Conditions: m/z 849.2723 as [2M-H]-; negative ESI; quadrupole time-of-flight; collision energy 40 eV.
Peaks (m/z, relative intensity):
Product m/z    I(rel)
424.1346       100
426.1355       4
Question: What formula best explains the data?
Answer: C22H23N3O4S
